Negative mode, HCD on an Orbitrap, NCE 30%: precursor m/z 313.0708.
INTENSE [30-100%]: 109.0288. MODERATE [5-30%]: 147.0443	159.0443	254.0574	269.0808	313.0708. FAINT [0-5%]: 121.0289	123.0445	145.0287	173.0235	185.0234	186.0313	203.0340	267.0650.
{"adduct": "[M-H]-", "formula": "C17H14O6", "name": "salvianolic acid F", "smiles": "O=C(O)C=Cc1ccc(O)c(O)c1C=Cc1ccc(O)c(O)c1"}
